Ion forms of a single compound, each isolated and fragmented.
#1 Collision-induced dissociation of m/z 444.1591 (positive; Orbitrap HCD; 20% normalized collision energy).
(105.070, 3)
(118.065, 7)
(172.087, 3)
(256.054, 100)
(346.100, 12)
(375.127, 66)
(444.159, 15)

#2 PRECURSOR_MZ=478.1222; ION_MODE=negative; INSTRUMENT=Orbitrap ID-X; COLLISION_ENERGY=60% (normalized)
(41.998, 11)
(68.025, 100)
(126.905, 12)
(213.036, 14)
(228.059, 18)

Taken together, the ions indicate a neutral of 443.1518 from 444.1591 as [M+H]+; 443.1528 from 478.1222 as [M+Cl]-.
FORMULA: C23H21N7OS
FRAGMENTS: from the [M+H]+ precursor, 375.127 C21H19N4OS+, 346.100 C20H16N3OS+, 256.054 C13H10N3OS+, 172.087 C10H10N3+, 118.065 C8H8N+
SMILES: Cc1nn(C)c2nc(-c3cccs3)cc(C(=O)NCc3ccccc3Cn3cncn3)c12
